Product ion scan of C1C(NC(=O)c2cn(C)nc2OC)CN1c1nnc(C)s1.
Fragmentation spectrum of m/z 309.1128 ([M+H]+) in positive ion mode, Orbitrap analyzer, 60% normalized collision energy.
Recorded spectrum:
42.034; 21 C2H4N+,
54.034; 44 C3H4N+,
71.060; 150 C3H7N2+,
86.006; 40,
95.060; 23 C5H7N2+,
99.001; 28 C3H3N2S+,
113.017; 35 C4H5N2S+,
139.050; 1000 C6H7N2O2+,
154.043; 69 C6H8N3S+
